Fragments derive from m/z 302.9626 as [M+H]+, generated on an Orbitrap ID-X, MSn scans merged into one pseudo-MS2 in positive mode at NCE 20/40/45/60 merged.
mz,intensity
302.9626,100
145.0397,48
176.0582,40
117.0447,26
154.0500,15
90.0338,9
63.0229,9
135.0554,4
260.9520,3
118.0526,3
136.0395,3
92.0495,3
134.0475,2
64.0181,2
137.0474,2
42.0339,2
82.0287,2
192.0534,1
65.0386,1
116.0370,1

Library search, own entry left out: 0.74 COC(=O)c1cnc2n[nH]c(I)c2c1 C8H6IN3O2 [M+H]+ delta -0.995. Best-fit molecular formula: C9H7IN2O2. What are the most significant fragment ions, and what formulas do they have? 176.0582 C9H8N2O2+, 145.0397 C8H5N2O+, 135.0554 C7H7N2O+, 117.0447 C7H5N2+. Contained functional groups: ester, methoxy, pyridine, imidazole. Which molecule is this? Methyl 3-iodoimidazo[1,2-a]pyridine-6-carboxylate. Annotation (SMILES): c1(C(=O)OC)ccc2ncc(I)n2c1.
